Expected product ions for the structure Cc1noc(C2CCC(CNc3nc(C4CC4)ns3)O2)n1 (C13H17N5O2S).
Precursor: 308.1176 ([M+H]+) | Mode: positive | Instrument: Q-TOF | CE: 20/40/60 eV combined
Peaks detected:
{308.118, 1.00} [C13H18N5O2S+] {224.086, 0.15} [C10H14N3OS+] {100.022, 0.12} {180.060, 0.10} [C8H10N3S+] {113.017, 0.09} [C4H5N2S+] {142.044, 0.07} [C5H8N3S+] {157.043, 0.07} {206.074, 0.06} [C10H12N3S+] {167.082, 0.04} [C8H11N2O2+] {86.006, 0.04} {68.050, 0.04} [C4H6N+] {154.044, 0.03} [C6H8N3S+]
